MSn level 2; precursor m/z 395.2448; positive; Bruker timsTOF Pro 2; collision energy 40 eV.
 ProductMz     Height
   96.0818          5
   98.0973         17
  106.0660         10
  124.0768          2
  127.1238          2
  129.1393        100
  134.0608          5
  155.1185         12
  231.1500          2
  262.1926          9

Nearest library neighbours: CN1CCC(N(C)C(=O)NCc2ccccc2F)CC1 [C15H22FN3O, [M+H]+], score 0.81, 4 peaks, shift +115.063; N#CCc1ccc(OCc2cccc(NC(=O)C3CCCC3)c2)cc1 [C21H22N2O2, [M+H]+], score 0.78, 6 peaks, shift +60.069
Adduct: [M+H]+
Identify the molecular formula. C23H30N4O2
For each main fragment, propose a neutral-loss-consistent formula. 262.1926 C15H24N3O+, 155.1185 C8H15N2O+, 129.1393 C7H17N2+, 106.0660 C7H8N+, 98.0973 C6H12N+
SMILES: N(C)(CC1CCCN(C(=O)c2[nH]ccc2C2CC2)C1)C(=O)c1[nH]ccc1C1CC1
